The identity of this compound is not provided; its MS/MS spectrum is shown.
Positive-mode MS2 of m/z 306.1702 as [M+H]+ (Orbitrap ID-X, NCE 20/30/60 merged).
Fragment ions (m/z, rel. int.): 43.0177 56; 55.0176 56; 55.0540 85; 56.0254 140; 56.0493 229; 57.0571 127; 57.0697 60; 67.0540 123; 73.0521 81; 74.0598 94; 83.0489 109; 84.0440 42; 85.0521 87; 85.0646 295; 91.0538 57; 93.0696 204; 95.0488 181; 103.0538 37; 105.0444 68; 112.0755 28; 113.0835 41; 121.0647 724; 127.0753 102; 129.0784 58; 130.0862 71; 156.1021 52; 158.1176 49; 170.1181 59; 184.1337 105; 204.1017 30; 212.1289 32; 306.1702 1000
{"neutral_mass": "305.1627", "precursor_ion": "C17H24NO4+", "fragments": "121.0647 C8H9O+; 95.0488 C6H7O+; 93.0696 C7H9+; 85.0646 C5H9O+; 56.0493 C3H6N+", "formula": "C17H23NO4", "rdbe": "7", "groups": "amide; benzene ring", "smiles": "CC(Oc1ccccc1)C(=O)N1CC(OCC2CCOC2)C1"}
